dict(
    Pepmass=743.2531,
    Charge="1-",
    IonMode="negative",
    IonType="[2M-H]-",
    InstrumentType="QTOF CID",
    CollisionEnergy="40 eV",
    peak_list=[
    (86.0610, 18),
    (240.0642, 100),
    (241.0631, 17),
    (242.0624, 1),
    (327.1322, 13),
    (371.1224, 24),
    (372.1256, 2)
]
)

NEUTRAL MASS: 372.1297
FORMULA: C17H19F3N2O4
FRAGMENTS: 371.1224 C17H18F3N2O4-, 240.0642 C12H9F3NO-, 86.0610 C4H8NO-
SMILES: CC(C)(C(=O)O)C(=O)NC1CC(=O)N(Cc2ccccc2C(F)(F)F)C1
